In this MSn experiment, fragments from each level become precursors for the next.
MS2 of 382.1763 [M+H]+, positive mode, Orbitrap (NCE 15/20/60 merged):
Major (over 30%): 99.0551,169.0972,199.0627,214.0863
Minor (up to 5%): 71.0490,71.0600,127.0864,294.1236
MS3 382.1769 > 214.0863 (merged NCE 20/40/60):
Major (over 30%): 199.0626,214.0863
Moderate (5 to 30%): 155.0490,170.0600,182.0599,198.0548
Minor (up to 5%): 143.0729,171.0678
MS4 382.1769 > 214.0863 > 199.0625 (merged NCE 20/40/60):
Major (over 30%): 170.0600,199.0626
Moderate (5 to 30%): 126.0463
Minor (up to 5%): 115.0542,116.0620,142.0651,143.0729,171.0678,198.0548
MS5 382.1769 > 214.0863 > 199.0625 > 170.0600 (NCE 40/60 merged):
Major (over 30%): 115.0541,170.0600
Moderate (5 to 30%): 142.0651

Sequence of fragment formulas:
C21H24N3O4+ -(C8H12N2O2)-> C13H12NO2+ -(CH3)-> C12H9NO2+ -(CHO)-> C11H8NO+
formula: C21H23N3O4
name: 3-(isobutyrylhydrazono)-N-(2-methoxydibenzo[b,d]furan-3-yl)butanamide
smiles: COc1cc2c(cc1NC(=O)CC(C)=NNC(=O)C(C)C)oc1ccccc12
